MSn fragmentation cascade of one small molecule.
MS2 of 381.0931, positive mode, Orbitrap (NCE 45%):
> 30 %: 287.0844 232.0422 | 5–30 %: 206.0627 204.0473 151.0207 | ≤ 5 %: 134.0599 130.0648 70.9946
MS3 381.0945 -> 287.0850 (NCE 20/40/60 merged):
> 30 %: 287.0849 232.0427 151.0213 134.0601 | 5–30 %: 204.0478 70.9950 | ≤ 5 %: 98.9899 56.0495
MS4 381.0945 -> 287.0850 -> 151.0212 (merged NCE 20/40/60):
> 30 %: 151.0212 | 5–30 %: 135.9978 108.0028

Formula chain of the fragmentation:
C17H21N2O4S2+ -(C2H6O2S)-> C15H15N2O2S+
- Adduct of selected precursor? [M+H]+
- MolecularFormula: C17H20N2O4S2
- Superclass/class: Carboxylic acids and derivatives / Amino acids, peptides, and analogues
- Which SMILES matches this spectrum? COc1cccc(-c2nc(C)c(C(=O)NC(CCSC)C(=O)O)s2)c1
